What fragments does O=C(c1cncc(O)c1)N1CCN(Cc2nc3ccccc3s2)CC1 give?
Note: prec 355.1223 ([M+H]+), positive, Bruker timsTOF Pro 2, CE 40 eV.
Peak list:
94.029   23 [C5H4NO+], 98.084   9 [C5H10N2+], 99.092   8 [C5H11N2+], 122.024   100 [C6H4NO2+], 148.022   23 [C8H6NS+], 165.066   55 [C8H9N2O2+], 175.087   3 [C10H11N2O+], 191.082   30 [C10H11N2O2+], 220.108   92 [C11H14N3O2+]
CCS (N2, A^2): 187.6
